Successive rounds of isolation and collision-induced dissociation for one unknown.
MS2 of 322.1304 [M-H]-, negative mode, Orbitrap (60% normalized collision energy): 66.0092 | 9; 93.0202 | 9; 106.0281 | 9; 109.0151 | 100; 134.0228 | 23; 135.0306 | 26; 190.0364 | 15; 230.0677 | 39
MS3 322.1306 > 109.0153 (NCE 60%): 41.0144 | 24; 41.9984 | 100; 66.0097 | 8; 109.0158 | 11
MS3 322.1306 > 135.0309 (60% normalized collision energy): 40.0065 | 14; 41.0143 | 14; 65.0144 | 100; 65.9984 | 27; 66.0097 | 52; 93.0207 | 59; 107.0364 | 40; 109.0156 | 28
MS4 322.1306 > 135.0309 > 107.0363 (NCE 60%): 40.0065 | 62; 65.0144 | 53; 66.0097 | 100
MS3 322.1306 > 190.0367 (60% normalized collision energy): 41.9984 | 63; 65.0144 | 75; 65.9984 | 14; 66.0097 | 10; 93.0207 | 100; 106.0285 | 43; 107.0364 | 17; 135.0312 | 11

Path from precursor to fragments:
C17H16N5O2- -(C12H13NO)-> C5H3N4O- -(CO)-> C4H3N4-
C17H16N5O2- -(C10H12)-> C7H4N5O2-
Which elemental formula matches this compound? C17H17N5O2
Tentative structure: O=C(c1cc(=O)n2[nH]cnc2n1)N1CCC(Cc2ccccc2)C1
